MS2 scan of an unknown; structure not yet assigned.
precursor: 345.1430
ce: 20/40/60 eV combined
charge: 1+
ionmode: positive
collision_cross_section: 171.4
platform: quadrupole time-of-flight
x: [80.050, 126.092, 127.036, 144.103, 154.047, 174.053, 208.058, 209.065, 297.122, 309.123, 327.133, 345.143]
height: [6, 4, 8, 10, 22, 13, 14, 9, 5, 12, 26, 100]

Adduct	[M+H]+
Formula	C16H19F3N2O3
Smiles	O=C1C(N2CC(O)CC2CO)CCN1c1ccccc1C(F)(F)F
